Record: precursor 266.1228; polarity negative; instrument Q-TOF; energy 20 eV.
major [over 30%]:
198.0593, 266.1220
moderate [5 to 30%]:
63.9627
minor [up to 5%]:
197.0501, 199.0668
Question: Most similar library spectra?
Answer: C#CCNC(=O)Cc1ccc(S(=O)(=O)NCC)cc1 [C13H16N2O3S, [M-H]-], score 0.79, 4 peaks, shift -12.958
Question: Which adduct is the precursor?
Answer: [M-H]-
Question: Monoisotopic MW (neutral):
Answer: 267.1293
Question: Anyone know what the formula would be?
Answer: C14H21NO2S
Question: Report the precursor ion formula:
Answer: C14H20NO2S-
Question: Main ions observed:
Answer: 198.0593 C9H12NO2S-; 197.0501 C9H11NO2S-; 63.9627 O2S-
Question: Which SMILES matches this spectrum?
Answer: O=S(=O)(CCC1CC1)NCCCc1ccccc1
